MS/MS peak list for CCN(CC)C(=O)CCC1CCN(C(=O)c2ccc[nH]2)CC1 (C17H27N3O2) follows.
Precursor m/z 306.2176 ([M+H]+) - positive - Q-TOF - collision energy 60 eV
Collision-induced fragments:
HIGH (> 30 %): 74.0972 [C4H12N+],94.0298 [C5H4NO+],96.0817 [C6H10N+],122.0971 [C8H12N+],140.1077 [C8H14NO+]
MID (5–30 %): 72.0453 [C3H6NO+],77.0394 [C6H5+],80.0507 [C5H6N+],82.0658 [C5H8N+],91.0554 [C7H7+],93.0704 [C7H9+],94.0659 [C6H8N+],95.0864 [C7H11+],100.0768 [C5H10NO+],107.0738 [C7H9N+],112.1126 [C7H14N+]
Collision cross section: 172.5
